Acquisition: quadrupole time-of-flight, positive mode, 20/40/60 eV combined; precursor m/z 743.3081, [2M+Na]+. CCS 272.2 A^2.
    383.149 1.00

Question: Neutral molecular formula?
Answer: C21H20N4O2
Question: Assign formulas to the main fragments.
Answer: 383.149 C21H20N4NaO2+
